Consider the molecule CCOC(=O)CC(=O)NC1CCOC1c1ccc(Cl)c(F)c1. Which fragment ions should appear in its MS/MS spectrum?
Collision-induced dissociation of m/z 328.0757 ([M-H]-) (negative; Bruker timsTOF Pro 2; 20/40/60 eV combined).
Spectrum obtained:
108.984 = 5
128.991 = 10
159.002 = 8
182.019 = 20
208.031 = 48
210.011 = 8
238.046 = 100
Collision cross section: 184.7
